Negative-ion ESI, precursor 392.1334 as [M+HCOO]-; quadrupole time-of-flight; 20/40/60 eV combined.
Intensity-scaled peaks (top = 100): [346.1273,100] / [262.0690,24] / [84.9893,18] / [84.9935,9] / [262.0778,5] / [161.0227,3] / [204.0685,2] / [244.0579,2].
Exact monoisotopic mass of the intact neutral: 347.1344
Formula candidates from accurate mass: C16H20F3NO4 (+2.2 ppm), C12H22FN7S2 (-2.9 ppm), C19H19F2NO3 (+5.5 ppm); 67 CHNOPSFCl formulas within 10 ppm
Chemical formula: C16H20F3NO4
Library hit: 2-[(oxolan-3-yl)methoxy]-N-{1-[4-(trifluoromethoxy)phenyl]ethyl}acetamide
Connectivity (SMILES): c1cc(OC(F)(F)F)ccc1C(C)NC(=O)COCC1CCOC1
